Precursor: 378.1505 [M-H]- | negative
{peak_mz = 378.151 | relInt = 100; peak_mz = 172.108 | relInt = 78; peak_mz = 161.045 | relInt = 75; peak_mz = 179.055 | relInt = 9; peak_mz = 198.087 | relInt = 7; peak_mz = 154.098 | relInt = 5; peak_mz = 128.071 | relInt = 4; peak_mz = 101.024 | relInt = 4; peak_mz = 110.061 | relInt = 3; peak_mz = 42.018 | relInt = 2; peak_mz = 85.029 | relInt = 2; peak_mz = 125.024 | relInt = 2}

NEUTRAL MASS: 379.1591
FORMULA: C14H25N3O9
GROUPS: carboxylic acid, alcohol, primary amine
SMILES: O(C1OC(C)C(N=C(N)C(=O)O)CC1N)C1C(O)C(O)C(O)C(O)C1O
NAME: Kasuminl
INSTRUMENT: Orbitrap ID-X
COLLISION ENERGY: NCE 20%
